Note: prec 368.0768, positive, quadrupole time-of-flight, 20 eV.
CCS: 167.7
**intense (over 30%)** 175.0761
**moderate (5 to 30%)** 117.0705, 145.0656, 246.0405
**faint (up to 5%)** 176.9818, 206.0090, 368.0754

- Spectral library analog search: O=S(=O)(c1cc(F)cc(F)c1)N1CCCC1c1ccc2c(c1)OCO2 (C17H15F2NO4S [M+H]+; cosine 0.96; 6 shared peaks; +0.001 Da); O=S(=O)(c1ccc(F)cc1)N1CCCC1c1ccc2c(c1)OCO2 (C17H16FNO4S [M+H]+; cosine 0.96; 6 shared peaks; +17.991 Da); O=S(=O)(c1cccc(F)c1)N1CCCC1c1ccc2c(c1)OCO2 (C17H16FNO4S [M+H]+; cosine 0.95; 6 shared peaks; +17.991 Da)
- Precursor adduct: [M+H]+
- Monoisotopic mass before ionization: 367.0690
- Which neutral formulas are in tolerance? C17H15F2NO4S (+1.5 ppm), C14H14ClF4N3O2 (-4.2 ppm), C13H22NO5PS2 (+5.0 ppm), C9H20ClF2N5O2S2 (-5.4 ppm); 134 CHNOPSFCl formulas within 10 ppm
- Which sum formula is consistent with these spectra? C17H15F2NO4S
- what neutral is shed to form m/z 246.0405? C7H6O2
- List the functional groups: sulfonamide, benzene ring, pyrrolidine, aryl fluoride
- Proposed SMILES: O=S(=O)(c1ccc(F)cc1F)N1CCCC1c1ccc2c(c1)OCO2
